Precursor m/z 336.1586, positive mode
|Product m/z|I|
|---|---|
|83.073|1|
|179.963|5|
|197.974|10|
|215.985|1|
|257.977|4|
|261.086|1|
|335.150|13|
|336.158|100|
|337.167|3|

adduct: [M]+
candidate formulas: C12H25F4N2O2P (+0.5 ppm), C13H26Cl2N6 (-1.3 ppm), C19H20N4O2 (+1.6 ppm), C11H24N6O4S (+3.5 ppm); 23 CHNOPSFCl formulas within 5 ppm
formula: C19H20N4O2
groups: aniline nitrogen, benzene ring, piperidine
smiles: c1cc(N2CCCCC2)ccc1-c1noc(-c2cc(C3CC3)on2)n1
instrument: Orbitrap ID-X
collision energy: 20% (normalized)
